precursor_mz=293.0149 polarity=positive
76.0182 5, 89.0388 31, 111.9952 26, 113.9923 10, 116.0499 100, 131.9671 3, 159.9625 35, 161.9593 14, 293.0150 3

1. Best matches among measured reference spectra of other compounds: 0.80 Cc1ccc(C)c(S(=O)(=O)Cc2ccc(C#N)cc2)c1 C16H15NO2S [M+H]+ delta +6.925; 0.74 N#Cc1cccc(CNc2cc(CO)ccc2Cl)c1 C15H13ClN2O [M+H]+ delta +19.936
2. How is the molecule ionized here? [M+H]+
3. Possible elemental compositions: C13H9ClN2O2S (+1.0 ppm), C10H7ClF6O (-4.6 ppm), C14HF5N2 (+5.6 ppm), C12H6FN2O4P (+9.3 ppm), C6H9ClF3N4O2P (-9.4 ppm); 68 CHNOPSFCl formulas within 10 ppm
4. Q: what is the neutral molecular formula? C13H9ClN2O2S
5. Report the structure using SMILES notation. N#Cc1cccc(CS(=O)(=O)c2ncccc2Cl)c1
6. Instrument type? Bruker timsTOF Pro 2
7. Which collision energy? 20/40/60 eV combined
8. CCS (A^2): 157.8
